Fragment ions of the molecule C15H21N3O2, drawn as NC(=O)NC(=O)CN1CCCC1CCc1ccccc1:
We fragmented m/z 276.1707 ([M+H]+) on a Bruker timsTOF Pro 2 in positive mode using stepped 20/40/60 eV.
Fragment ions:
82.065,42 84.081,875 85.040,67 91.055,570 105.070,37 115.055,115 117.070,214 129.070,73 188.144,413 233.165,817 259.145,1000 276.171,219
Collision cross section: 162.6
